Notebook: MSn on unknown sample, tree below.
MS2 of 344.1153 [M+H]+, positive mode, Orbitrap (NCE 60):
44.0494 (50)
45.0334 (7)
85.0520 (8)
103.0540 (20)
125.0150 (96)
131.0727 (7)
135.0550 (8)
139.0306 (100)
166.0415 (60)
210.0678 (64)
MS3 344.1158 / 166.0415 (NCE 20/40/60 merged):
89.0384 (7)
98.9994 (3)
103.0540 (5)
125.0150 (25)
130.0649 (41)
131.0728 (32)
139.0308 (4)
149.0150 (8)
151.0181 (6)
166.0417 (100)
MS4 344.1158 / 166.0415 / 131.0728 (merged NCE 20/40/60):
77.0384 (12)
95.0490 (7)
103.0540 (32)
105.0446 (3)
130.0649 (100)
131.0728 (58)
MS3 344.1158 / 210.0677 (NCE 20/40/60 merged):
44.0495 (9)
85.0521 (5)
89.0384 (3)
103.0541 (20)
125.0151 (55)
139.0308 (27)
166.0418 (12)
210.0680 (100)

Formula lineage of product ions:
C18H19ClN3O2+, minus C9H10N2O2 gives C9H9ClN+, minus Cl gives C9H9N+
C18H19ClN3O2+, minus C7H6N2O gives C11H13ClNO+
formula: C18H18ClN3O2
smiles: O=C(CCc1cccc(Cl)c1)NCCn1cc(-c2ccoc2)cn1
